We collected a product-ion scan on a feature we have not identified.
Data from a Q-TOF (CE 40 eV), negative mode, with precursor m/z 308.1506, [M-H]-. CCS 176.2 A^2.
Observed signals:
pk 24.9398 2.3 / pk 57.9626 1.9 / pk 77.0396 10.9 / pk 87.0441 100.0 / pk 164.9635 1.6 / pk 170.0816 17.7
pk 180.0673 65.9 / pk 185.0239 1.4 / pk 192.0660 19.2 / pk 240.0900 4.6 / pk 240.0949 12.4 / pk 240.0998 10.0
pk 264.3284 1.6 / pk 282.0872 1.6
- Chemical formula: C16H23NO5
- What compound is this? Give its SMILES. COc1cccc(C(=O)NC(C)(C)C(C)(C)C(=O)O)c1OC
